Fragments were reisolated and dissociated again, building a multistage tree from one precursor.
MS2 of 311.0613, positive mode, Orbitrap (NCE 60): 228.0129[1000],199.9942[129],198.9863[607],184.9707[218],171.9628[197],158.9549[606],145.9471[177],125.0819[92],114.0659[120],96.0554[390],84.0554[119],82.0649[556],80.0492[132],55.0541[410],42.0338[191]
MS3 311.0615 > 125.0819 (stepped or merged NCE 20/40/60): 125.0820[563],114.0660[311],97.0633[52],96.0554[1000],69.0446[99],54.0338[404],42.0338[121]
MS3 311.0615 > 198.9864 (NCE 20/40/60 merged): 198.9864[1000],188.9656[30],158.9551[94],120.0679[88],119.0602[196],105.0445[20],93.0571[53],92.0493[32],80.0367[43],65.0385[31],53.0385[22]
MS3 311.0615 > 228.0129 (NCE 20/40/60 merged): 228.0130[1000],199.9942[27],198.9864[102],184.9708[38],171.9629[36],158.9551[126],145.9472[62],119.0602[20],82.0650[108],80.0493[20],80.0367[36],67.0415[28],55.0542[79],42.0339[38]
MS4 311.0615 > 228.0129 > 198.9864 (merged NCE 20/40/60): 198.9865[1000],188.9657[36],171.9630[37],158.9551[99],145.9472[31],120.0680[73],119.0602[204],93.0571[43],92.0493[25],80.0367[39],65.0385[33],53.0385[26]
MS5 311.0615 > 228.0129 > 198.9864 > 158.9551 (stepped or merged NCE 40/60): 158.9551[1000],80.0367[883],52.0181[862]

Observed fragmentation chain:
C11H16BrN6+ -(C6H7BrN2)-> C5H9N4+
C11H16BrN6+ -(C4H8N4)-> C7H8BrN2+
C11H16BrN6+ -(C3H5N3)-> C8H11BrN3+ -(CH3N)-> C7H8BrN2+ -(C3H4)-> C4H4BrN2+
Adduct	[M+H]+
Formula	C11H15BrN6
Smiles	Cn1ncnc1CN1CC(Cn2cc(Br)cn2)C1
